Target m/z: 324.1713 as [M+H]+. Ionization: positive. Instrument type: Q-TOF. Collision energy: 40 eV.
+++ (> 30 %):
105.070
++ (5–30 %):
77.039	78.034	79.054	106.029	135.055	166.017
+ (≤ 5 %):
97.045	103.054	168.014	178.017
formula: C19H21N3O2
smiles: Cc1cccc(CN(C(=O)CNC(=O)c2ccccn2)C2CC2)c1
